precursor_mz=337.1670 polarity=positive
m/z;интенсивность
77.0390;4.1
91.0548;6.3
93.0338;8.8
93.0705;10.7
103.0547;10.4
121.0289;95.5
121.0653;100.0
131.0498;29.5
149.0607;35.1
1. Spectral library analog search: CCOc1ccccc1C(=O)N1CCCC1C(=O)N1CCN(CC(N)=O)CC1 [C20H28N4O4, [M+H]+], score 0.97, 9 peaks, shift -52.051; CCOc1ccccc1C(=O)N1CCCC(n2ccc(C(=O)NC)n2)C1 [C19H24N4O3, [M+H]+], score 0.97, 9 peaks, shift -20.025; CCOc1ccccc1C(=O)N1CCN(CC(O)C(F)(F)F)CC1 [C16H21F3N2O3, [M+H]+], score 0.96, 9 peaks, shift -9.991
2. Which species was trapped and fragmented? [M+H]+
3. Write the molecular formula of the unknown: C19H20N4O2
4. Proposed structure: CCOc1ccccc1C(=O)Nc1ccccc1-c1nncn1CC
5. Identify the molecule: 2-ethoxy-N-[2-(4-ethyl-4H-1,2,4-triazol-3-yl)phenyl]benzamide
6. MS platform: Bruker timsTOF Pro 2
7. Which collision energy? 40 eV
8. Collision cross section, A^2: 179.3
